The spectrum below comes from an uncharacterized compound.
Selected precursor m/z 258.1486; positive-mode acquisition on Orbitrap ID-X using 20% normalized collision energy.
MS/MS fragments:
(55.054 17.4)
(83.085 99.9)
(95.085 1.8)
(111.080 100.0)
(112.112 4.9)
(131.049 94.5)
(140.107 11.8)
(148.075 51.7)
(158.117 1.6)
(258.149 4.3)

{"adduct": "[M+H]+", "neutral_mass": "257.1416", "precursor_ion": "C16H20NO2+", "fragments": "148.075 C9H10NO+, 131.049 C9H7O+, 111.080 C7H11O+, 83.085 C6H11+, 55.054 C4H7+", "formula": "C16H19NO2", "rdbe": "8", "groups": "amide, benzene ring, furan", "smiles": "c1(CNC(=O)C2CC(C)(C)C2)coc2ccccc12"}
